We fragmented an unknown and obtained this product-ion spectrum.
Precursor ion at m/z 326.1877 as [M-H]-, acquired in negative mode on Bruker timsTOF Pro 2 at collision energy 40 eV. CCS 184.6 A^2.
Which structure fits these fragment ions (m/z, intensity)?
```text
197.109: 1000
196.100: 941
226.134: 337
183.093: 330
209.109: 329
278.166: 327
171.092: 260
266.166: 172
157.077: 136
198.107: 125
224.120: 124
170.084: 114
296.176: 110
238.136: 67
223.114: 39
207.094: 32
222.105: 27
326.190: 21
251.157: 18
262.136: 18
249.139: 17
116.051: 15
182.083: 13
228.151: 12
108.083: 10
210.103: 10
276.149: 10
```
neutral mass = 327.1947
precursor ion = C19H24N3O2-
formula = C19H25N3O2
groups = alcohol, tertiary amine, benzene ring, pyrrolidine, imidazole
smiles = c1ccc(-c2nc(C3CCCN3CC3(CO)COC3)[nH]c2C)cc1
